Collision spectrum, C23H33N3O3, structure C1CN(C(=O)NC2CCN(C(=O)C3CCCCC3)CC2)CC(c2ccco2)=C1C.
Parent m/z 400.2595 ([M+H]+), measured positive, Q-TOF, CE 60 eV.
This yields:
m/z 83.086 (81) "C6H11+" / 84.082 (37) "C5H10N+" / 91.055 (89) "C7H7+" / 103.055 (33) "C8H7+" / 105.070 (70) "C8H9+" / 117.071 (30) "C9H9+" / 119.086 (89) "C9H11+" / 127.088 (97) "C6H11N2O+" / 133.065 (100) "C9H9O+" / 135.080 (37) "C9H11O+" / 148.076 (66) "C9H10NO+" / 164.107 (31) "C10H14NO+"
Ion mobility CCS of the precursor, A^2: 201.7
